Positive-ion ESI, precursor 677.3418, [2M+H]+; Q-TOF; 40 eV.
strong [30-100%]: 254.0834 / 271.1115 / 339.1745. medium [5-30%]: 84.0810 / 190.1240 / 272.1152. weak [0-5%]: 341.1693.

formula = C17H26N2O3S
smiles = O=C(CCC(C)C)Nc1ccc(S(=O)(=O)NC2CCCC2)cc1
